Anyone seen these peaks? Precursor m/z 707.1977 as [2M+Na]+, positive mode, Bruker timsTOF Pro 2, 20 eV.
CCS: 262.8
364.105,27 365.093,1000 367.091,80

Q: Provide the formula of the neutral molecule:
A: C18H18N2O3S
